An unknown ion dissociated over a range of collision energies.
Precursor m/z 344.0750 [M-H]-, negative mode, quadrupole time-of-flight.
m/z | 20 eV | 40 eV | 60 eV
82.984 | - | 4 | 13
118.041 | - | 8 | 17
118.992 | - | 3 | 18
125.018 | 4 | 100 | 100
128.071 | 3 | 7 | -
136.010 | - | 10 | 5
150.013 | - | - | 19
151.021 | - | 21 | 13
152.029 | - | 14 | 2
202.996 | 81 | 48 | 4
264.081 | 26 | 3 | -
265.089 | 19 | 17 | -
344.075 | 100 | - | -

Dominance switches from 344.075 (C13H18N3O4S2-) to 125.018 (C5H5N2S-) across the collision energy range.
{"fragments": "265.089 C12H15N3O2S-; 264.081 C12H14N3O2S-; 202.996 C6H7N2O2S2-; 152.029 C6H6N3S-; 150.013 C6H4N3S-; 136.010 C6H4N2S-; 125.018 C5H5N2S-; 82.984 C3HNS-", "formula": "C13H19N3O4S2", "smiles": "CCOC1CC1C(=O)N1CCc2nc(NS(C)(=O)=O)sc2C1"}
